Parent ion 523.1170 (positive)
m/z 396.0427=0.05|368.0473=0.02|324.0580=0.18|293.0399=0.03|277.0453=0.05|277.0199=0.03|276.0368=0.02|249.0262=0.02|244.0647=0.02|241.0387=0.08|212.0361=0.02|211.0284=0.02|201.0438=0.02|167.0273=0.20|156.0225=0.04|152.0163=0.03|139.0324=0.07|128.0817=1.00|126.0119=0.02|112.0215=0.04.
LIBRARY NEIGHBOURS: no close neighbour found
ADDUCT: [M+H]+
NEUTRAL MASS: 522.1104
FORMULA: C19H22N8O6S2
CLASS: Beta lactams
SMILES: O=C(O)C1=C(Cn2ccc(=N)n2CCO)CSC2C(NC(=O)C(=NOC)c3csc(N)n3)C(=O)N12
NAME: cefoselisum
INSTRUMENT: Orbitrap ID-X
COLLISION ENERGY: 20% (normalized)
